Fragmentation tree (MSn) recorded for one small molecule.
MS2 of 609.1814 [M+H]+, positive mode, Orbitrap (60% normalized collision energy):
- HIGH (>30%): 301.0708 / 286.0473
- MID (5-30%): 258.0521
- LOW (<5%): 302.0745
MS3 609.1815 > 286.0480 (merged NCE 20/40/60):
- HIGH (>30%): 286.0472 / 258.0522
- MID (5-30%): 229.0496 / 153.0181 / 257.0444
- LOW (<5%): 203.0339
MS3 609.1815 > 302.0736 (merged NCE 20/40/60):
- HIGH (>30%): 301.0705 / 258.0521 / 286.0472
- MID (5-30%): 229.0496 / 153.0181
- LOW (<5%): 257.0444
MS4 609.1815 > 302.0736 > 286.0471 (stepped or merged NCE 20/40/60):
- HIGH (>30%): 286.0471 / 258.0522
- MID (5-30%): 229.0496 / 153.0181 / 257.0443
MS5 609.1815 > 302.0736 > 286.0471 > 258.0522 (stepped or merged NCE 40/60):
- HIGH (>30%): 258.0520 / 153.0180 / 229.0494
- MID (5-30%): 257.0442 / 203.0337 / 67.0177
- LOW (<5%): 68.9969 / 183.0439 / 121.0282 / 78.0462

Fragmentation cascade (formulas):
C28H33O15+ -(C13H23O9)-> C15H10O6+
1. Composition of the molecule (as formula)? C28H32O15
2. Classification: Phenylpropanoids and polyketides > Flavonoids
3. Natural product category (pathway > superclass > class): Shikimates and Phenylpropanoids; Flavonoids
4. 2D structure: COc1ccc(-c2cc(=O)c3c(O)cc(OC4OC(CO)C(O)C(O)C4OC4OC(C)C(O)C(O)C4O)cc3o2)cc1O
5. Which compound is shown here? Neodiosmin
6. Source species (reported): Citrus maxima, Citrus reticulata, Citrus deliciosa, Citrus unshiu
